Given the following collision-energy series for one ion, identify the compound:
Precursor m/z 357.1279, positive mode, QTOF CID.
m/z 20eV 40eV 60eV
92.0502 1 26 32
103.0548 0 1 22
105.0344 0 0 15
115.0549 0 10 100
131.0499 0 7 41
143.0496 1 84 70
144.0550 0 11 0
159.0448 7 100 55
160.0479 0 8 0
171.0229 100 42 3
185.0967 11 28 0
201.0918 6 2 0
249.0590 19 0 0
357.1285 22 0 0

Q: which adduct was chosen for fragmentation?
[M+H]+
Suggest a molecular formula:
C19H20N2O3S
Elucidated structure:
CCCOc1ccc(S(=O)(=O)NCc2ccccn2)c2ccccc12
Can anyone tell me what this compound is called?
4-propoxy-N-[(pyridin-2-yl)methyl]naphthalene-1-sulfonamide
